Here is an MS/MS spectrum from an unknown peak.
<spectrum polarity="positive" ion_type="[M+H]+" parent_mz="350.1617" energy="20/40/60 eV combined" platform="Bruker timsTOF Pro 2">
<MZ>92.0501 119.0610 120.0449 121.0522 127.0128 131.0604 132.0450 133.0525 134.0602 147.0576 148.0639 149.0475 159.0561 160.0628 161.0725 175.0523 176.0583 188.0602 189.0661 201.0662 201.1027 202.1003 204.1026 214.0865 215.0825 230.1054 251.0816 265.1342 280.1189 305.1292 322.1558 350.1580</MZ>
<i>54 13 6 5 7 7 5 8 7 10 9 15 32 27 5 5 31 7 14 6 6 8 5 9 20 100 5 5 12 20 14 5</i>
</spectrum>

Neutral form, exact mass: 349.1539. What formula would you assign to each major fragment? 280.1189 C15H14N5O+, 230.1054 C11H12N5O+, 134.0602 C8H8NO+, 133.0525 C6H5N4+, 132.0450 C8H6NO+, 121.0522 C5H5N4+, 120.0449 C7H6NO+, 92.0501 C6H6N+. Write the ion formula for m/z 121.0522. C5H5N4+. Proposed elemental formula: C19H19N5O2. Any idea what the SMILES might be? CCC1CN(C(=O)c2cn(Cc3ccccn3)nn2)c2ccccc2O1.
